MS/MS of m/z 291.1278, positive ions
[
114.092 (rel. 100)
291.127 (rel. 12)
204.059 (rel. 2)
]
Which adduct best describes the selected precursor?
[M+H]+
Formula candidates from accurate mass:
C14H18N4OS (+1.3 ppm), C12H20FN2O3P (+3.3 ppm), C19H15FN2 (-4.8 ppm); 29 CHNOPSFCl formulas within 10 ppm
Anyone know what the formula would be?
C14H18N4OS
What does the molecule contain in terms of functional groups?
tertiary amine, thioether, benzene ring, morpholine
Connectivity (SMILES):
c1ccc(-n2cnc(SCCN3CCOCC3)n2)cc1
Which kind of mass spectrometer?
Bruker timsTOF Pro 2
Which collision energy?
20 eV
Collision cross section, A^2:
164.1
